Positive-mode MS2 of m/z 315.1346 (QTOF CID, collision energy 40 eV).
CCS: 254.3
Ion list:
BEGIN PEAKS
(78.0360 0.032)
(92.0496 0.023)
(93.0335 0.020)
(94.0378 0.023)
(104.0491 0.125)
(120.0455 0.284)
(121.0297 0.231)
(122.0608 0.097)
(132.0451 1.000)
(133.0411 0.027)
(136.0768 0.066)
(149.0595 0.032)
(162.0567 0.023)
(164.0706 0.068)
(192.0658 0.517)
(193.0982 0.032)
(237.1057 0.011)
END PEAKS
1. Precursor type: [M+H]+
2. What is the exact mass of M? 314.1267
3. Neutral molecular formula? C17H18N2O4
4. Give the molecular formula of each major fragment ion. 192.0658 C10H10NO3+; 132.0451 C8H6NO+; 120.0455 C7H6NO+
5. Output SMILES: COCC(=O)Nc1ccc(C(=O)Nc2ccc(OC)cc2)cc1
